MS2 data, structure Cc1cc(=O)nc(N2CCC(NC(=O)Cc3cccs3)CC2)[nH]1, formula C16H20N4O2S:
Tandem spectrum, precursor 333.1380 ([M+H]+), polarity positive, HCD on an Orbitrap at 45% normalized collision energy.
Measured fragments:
MZ	norm. int. [%]	ion
56.049	3	C3H6N+
84.044	3	C4H6NO+
84.080	18	C5H10N+
97.010	9	C5H5S+
109.039	8	C5H5N2O+
125.005	2	C6H5OS+
138.066	100	C6H8N3O+
164.082	13	C8H10N3O+
192.113	73	C10H14N3O+
333.139	5	C16H21N4O2S+
